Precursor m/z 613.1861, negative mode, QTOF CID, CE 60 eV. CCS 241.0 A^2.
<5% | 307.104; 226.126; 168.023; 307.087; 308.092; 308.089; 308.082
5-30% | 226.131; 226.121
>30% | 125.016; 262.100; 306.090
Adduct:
[2M-H]-
State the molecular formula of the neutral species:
C16H18ClNO3
Formula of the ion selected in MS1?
C32H35Cl2N2O6-
What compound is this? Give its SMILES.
Cc1cc(Cl)ccc1C(=O)N1CCC2(CC1)CC2C(=O)O
